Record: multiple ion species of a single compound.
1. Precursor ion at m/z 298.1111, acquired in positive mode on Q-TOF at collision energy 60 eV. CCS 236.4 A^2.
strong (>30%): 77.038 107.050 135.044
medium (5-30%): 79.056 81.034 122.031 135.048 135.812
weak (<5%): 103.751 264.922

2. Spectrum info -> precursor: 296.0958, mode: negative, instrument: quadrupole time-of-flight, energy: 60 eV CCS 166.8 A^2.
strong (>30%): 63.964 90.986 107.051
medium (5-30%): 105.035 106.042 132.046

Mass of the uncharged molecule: 297.1038 from 298.1111 as [M+H]+; 297.1031 from 296.0958 as [M-H]-.
Identify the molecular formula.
C14H19NO4S
Which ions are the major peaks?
from the [M+H]+ precursor, 135.048 C5H11O2S+; 135.044 C8H7O2+; 107.050 C7H7O+; 79.056 C6H7+; 77.038 C6H5+
Enter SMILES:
Cc1ccc(O)c(C(=O)N2CCC(C)S(=O)(=O)CC2)c1
